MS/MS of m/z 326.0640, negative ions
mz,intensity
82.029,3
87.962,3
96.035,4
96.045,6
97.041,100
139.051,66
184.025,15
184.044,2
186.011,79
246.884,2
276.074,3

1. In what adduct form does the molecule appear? [M-H]-
2. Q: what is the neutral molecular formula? C13H17N3O3S2
3. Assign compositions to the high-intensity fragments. 186.011 C6H6N2O3S-; 184.025 C8H10NS2-; 139.051 C6H7N2O2-; 97.041 C4H5N2O-; 96.035 C4H4N2O-; 87.962 C2O2S-; 82.029 C4H4NO-
4. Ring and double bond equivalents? 7
5. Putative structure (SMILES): CCCc1nc(CS(=O)CC(=O)Nc2cc(C)on2)cs1
6. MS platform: Bruker timsTOF Pro 2
7. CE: 20 eV
8. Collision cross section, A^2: 180.3
